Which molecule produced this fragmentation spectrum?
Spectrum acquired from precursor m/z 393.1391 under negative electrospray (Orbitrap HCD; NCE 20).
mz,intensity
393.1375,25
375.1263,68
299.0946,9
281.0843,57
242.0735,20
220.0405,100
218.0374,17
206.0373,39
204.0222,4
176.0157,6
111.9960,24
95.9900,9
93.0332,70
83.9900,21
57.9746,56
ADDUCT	[M-H]-
FORMULA	C21H22N4O2S
SMILES	Nn1c(COc2ccccc2)nnc1SCC(=O)c1ccc2c(c1)CCCC2
